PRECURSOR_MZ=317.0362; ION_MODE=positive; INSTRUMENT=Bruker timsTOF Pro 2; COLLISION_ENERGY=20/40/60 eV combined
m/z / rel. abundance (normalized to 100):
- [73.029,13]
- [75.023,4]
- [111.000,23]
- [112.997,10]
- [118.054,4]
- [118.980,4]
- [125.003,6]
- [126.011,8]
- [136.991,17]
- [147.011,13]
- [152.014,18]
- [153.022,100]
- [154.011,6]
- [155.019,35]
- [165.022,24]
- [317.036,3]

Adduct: [M+H]+
Precursor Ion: C12H14ClN2O4S+
Fragments: 152.014 C10H2NO+, 118.980 C3H3O3S+, 111.000 C6H4Cl+
Formula: C12H13ClN2O4S
Groups: alcohol; benzene ring; aryl chloride
Smiles: CC(c1nc(-c2ccc(Cl)cc2)no1)S(=O)(=O)CCO
